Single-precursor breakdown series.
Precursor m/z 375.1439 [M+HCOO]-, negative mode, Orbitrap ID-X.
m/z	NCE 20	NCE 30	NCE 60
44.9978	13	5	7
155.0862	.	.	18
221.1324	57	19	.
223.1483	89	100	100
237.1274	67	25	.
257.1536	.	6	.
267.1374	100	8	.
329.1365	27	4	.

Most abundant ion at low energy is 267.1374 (C18H19O2-); at high energy it is 223.1483 (C17H19-).
fragments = 329.1365 C19H21O5-; 267.1374 C18H19O2-; 237.1274 C17H17O-; 223.1483 C17H19-; 221.1324 C17H17-; 155.0862 C12H11-; 44.9978 CHO2-
formula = C19H22O5
np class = Terpenoids / Diterpenoids
name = 13-Deoxy-Isogibberellic acid
smiles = C=C1CC23CC1CCC2C1=CC2OC(=O)C(C)(C2O)C1C3C(=O)O
